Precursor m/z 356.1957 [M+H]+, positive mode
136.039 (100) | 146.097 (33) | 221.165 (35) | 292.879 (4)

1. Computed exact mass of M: 355.1896
2. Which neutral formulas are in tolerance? C10H23F2N9O3 (-2.2 ppm), C14H30ClN3O5 (+2.9 ppm), C20H25N3O3 (-3.3 ppm); 43 CHNOPSFCl formulas within 10 ppm
3. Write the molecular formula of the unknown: C20H25N3O3
4. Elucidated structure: Cc1ccc(C(=O)N(C)CC2OCCN(C)C2c2ccccc2)c(=O)[nH]1
5. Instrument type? Bruker timsTOF Pro 2
6. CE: 40 eV
7. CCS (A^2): 190.5
